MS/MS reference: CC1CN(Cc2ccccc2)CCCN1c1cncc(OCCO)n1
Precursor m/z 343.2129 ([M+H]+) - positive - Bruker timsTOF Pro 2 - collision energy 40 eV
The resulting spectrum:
91.0549 <100> C7H7+
97.0886 <5> C6H11N+
124.0513 <30> C5H6N3O+
140.0827 <7> C6H10N3O+
152.0826 <23> C7H10N3O+
168.0780 <10> C7H10N3O2+
196.1086 <5> C9H14N3O2+
223.1189 <8> C10H15N4O2+
